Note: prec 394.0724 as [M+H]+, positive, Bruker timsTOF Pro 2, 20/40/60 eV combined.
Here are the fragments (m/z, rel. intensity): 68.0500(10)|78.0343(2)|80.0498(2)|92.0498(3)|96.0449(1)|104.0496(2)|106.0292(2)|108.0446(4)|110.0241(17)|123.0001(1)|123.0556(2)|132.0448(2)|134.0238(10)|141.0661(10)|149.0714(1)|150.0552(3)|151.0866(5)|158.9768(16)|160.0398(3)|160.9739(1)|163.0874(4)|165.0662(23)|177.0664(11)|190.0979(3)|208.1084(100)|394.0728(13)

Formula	C18H17Cl2N3O3
Smiles	CNC(=O)c1ncoc1C1C2CC1N(C(=O)Cc1ccc(Cl)cc1Cl)C2
Name	5-{2-[2-(2,4-dichlorophenyl)acetyl]-2-azabicyclo[2.1.1]hexan-5-yl}-N-methyl-1,3-oxazole-4-carboxamide
